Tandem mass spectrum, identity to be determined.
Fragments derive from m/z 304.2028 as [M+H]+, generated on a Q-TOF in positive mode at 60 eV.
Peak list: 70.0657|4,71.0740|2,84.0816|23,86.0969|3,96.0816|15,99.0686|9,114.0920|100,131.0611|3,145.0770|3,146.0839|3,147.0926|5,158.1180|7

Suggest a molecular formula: C17H25N3O2. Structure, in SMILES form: Cc1cc2ncn(CC(O)CN3CCOC(C)C3)c2cc1C. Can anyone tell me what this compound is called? 1-(5,6-dimethyl-1H-1,3-benzodiazol-1-yl)-3-(2-methylmorpholin-4-yl)propan-2-ol.
